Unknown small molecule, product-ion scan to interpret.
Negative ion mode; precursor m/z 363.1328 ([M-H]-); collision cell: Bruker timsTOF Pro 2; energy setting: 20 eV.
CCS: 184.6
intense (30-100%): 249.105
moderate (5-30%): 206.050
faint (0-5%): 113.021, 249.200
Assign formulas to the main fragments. 249.105 C13H14FN2O2-; 206.050 C10H7FN2O2-; 113.021 C6H3F2-. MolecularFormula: C19H19F3N2O2. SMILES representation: CC(C)C(NC(=O)c1c(F)cccc1F)C(=O)NCc1ccc(F)cc1.
